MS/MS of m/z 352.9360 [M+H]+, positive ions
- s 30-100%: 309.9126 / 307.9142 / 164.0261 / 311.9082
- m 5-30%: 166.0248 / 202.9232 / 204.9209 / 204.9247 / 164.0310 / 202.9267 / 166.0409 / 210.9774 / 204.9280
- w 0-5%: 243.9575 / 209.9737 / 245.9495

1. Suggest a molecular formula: C10H10BrClN2O3S
2. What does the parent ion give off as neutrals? CH3NO (formamide (or NH3 + CO)) to 307.9142
3. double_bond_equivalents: 6
4. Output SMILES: NC(=O)C1(NS(=O)(=O)c2cc(Br)ccc2Cl)CC1
5. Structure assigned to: 1-(5-bromo-2-chlorobenzenesulfonamido)cyclopropane-1-carboxamide
6. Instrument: Bruker timsTOF Pro 2
7. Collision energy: 20 eV
8. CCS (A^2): 164.9
